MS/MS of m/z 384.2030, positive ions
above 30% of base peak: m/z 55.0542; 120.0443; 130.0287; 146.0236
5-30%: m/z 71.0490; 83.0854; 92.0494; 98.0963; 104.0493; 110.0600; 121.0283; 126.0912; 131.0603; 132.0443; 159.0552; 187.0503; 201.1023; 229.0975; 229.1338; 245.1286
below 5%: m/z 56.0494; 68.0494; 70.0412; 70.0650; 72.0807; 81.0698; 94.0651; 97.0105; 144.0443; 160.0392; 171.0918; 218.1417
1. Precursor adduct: [M+H]+
2. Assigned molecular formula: C20H25N5O3
3. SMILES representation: O=C(Nc1ccc(C(=O)N2CCCCCC2)cc1)c1cn(C2CCOC2)nn1
4. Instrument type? Orbitrap ID-X
5. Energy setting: NCE 60%
